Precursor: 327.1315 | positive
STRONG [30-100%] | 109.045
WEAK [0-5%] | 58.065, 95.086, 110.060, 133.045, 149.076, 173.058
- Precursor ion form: [M+H]+
- What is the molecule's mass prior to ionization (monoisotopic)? 326.1242
- Which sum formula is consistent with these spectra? C16H17F3N2O2
- What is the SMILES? O=C(NC(CC(F)(F)F)c1ccccc1)C1CC(C2CC2)=NO1
- Which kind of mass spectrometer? Orbitrap ID-X
- Energy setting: 60% (normalized)
